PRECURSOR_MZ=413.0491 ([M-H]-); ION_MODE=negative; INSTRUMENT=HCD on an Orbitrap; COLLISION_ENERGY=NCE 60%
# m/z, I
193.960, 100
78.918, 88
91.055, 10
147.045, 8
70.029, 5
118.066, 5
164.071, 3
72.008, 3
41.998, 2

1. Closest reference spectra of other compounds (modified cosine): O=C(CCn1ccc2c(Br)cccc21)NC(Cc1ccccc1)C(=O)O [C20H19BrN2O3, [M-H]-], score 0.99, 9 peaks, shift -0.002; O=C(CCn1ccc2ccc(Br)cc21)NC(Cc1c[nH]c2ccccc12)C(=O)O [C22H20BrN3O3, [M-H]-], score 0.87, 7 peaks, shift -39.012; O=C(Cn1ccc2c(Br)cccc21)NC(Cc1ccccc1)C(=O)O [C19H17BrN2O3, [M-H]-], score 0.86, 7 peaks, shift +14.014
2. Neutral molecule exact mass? 414.0579
3. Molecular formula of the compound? C20H19BrN2O3
4. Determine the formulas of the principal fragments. 193.960 C8H5BrN-; 164.071 C9H10NO2-; 147.045 C9H7O2-; 118.066 C8H8N-; 91.055 C7H7-; 78.918 Br-; 70.029 C3H4NO-
5. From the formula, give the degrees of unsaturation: 12
6. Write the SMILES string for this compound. O=C(CCn1ccc2cc(Br)ccc21)NC(Cc1ccccc1)C(=O)O
